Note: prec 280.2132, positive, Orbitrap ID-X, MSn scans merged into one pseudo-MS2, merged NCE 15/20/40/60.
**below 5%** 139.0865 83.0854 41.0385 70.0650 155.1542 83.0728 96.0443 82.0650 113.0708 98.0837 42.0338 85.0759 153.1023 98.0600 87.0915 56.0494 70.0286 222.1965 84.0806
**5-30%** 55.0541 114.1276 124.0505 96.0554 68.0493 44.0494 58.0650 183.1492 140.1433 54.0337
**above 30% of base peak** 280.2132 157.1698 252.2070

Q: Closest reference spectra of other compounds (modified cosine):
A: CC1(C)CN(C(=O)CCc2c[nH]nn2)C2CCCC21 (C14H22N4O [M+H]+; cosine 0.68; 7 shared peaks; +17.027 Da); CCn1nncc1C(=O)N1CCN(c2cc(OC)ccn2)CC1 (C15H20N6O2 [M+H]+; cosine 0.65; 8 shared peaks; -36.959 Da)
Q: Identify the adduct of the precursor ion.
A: [M+H]+
Q: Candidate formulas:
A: C14H25N5O (0.0 ppm), C11H26FN5O2 (-4.0 ppm), C13H29NO5 (+4.8 ppm)
Q: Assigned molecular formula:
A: C14H25N5O
Q: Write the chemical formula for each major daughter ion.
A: 157.1698 C9H21N2+; 114.1276 C7H16N+; 55.0541 C4H7+
Q: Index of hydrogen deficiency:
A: 5
